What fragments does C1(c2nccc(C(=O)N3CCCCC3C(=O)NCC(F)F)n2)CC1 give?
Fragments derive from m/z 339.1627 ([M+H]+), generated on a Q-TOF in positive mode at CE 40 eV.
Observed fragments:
strong (>30%): 119.061 121.077 230.129
medium (5-30%): 84.082 [C5H10N+] 110.061 202.135 203.142
weak (<5%): 339.163 [C16H21F2N4O2+]
CCS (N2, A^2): 178.7
